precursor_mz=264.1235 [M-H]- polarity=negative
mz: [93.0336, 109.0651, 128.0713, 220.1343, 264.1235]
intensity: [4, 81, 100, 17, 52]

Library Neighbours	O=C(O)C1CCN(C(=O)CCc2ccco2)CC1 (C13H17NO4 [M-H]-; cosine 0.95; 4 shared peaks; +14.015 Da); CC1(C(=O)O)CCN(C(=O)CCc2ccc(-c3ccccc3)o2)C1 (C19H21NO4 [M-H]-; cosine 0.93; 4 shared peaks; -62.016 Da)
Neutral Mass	265.1314
Formula	C14H19NO4
Fragments	220.1343 C13H18NO2-; 128.0713 C6H10NO2-; 109.0651 C7H9O-
Neutral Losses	CO2 (carbon dioxide) to 220.1343
Smiles	Cc1ccc(CCC(=O)N2CCCC(C(=O)O)C2)o1
Instrument	Bruker timsTOF Pro 2
Collision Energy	20/40/60 eV combined
Ccs	186.0
